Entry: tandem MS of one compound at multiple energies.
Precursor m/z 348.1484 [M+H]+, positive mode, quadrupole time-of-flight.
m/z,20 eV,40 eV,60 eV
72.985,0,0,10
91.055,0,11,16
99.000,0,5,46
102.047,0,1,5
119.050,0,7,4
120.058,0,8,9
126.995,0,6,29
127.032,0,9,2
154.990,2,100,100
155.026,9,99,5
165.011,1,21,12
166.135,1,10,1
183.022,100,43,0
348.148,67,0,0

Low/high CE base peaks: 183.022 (C9H8ClO2+) / 154.990 (C7H4ClO2+).
Q: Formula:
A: C18H22ClN3O2
Q: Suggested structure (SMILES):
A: CCOc1cc(Cl)ccc1C(=O)N1CCC(c2cnn(C)c2)CC1
